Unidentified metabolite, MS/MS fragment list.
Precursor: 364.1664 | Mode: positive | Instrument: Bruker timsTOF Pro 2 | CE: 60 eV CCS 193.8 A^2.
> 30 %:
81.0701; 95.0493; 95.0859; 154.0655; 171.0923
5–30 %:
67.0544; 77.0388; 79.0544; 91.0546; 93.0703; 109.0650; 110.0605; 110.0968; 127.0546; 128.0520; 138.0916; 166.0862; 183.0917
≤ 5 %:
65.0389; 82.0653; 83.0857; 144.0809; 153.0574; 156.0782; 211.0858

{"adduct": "[M+H]+", "neutral_mass": "363.1583", "precursor_ion": "C21H22N3O3+", "formula": "C21H21N3O3", "rdbe": "13", "smiles": "C1(=O)C2CCCCC2C(=O)N1CC(=O)Nc1ccc(-c2ccccc2)cn1"}
